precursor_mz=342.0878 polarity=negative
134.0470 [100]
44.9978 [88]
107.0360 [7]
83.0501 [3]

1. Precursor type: [M+HCOO]-
2. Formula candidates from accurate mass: C11H15N5O3S (+0.1 ppm), C19H11N3O (-2.1 ppm), C14H11F4N3 (+2.3 ppm), C12H8FN9 (+3.1 ppm); 17 CHNOPSFCl formulas within 5 ppm
3. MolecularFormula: C11H15N5O3S
4. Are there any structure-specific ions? 134.0470 = deprotonated adenine
5. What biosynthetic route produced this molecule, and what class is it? Carbohydrates; Nucleosides; Purine nucleos(t)ides
6. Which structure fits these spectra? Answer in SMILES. CSCC1OC(n2cnc3c(N)ncnc32)C(O)C1O
7. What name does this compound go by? 2-(6-aminopurin-9-yl)-5-(methylsulfanylmethyl)oxolane-3,4-diol
8. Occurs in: Homo sapiens, Ephedra distachya, Arabidopsis thaliana
9. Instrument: Orbitrap ID-X
10. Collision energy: NCE 60
